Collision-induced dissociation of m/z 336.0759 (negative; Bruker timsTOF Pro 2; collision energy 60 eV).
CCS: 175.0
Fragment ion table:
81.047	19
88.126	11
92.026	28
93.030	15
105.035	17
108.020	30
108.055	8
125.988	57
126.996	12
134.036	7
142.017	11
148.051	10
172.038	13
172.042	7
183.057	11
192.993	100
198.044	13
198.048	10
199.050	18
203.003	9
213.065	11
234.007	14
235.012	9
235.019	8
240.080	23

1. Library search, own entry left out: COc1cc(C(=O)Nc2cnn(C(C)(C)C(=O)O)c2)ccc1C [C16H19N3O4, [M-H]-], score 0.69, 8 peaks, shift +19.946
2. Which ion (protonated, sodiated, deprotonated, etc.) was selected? [M-H]-
3. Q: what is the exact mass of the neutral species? 337.0829
4. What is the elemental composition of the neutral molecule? C15H16ClN3O4
5. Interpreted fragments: 234.007 C10H5ClN3O2-; 199.050 C11H7N2O2-; 108.020 C4H2N3O-; 105.035 C7H5O-; 92.026 C4H2N3-
6. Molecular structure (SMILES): COc1cc(C(=O)Nc2cnn(C(C)(C)C(=O)O)c2)ccc1Cl
